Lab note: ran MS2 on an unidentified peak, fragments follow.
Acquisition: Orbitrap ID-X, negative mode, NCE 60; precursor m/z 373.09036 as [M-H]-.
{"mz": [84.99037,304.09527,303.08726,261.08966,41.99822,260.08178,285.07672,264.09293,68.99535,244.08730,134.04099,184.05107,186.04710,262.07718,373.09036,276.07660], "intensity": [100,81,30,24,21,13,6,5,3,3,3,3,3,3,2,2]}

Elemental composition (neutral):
C18H13F3N4O2
Exam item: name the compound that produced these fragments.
GNF-2
SMILES:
NC(=O)c1cccc(-c2cc(Nc3ccc(OC(F)(F)F)cc3)ncn2)c1
